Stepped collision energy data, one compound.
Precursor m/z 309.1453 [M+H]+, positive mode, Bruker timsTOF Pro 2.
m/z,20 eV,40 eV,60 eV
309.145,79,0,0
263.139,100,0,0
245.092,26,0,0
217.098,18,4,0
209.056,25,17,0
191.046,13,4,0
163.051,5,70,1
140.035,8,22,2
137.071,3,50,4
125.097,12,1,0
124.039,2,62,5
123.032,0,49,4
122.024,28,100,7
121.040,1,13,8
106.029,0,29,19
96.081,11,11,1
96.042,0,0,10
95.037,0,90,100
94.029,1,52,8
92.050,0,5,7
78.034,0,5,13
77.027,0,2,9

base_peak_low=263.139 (C14H19N2O3+); base_peak_high=95.037 (C5H5NO+)
{"fragments": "263.139 C14H19N2O3+, 245.092 C13H13N2O3+, 217.098 C12H13N2O2+, 209.056 C9H9N2O4+, 191.046 C9H7N2O3+, 163.051 C8H7N2O2+, 140.035 C6H6NO3+, 137.071 C7H9N2O+", "formula": "C15H20N2O5", "smiles": "CCOC1CC(NC(=O)c2cc[nH]c(=O)c2)(C(=O)O)C1(C)C"}
